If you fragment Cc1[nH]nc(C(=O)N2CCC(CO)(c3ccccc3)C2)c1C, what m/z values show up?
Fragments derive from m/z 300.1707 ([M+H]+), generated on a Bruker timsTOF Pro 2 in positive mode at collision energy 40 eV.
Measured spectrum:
Strong, 30-100%:
123.056 [C6H7N2O+]
Medium, 5-30%:
91.054 [C7H7+] 160.112 [C11H14N+]
Weak, 0-5%:
143.086 [C11H11+] 178.123 [C11H16NO+]
